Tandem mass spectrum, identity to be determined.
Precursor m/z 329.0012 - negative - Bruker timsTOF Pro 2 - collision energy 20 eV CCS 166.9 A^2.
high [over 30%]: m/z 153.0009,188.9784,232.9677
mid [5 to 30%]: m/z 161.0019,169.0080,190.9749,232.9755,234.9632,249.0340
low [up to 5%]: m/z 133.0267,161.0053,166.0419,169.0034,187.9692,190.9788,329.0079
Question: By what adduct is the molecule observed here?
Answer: [M-H]-
Question: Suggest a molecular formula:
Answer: C12H11ClN2O5S
Question: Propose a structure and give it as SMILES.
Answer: Cc1oncc1NS(=O)(=O)c1cc(Cl)c(C)c(C(=O)O)c1
